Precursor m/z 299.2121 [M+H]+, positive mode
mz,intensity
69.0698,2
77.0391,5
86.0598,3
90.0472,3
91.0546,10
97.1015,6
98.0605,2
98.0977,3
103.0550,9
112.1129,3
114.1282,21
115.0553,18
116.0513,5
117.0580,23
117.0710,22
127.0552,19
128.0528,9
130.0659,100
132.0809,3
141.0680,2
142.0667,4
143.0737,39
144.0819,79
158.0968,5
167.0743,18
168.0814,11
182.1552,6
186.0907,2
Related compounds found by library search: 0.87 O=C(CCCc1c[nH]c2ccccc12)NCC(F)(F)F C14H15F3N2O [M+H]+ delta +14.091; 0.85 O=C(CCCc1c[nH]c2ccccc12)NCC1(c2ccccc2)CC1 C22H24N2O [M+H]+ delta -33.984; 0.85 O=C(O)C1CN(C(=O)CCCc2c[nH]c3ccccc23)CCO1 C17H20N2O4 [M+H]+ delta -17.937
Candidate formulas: C11H28ClFN6 (+0.1 ppm), C19H26N2O (+1.0 ppm), C9H24F2N8O (+2.4 ppm), C14H26F4N2 (+5.4 ppm); 10 CHNOPSFCl formulas within 10 ppm
Candidate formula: C19H26N2O
Assigned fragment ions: 144.0819 C10H10N+, 143.0737 C10H9N+, 130.0659 C9H8N+, 117.0580 C8H7N+, 114.1282 C7H16N+
Annotated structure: CC1CC(C)CN(C(=O)CCCc2c[nH]c3ccccc23)C1
Which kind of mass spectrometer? Bruker timsTOF Pro 2
Collision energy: 60 eV
CCS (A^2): 170.1
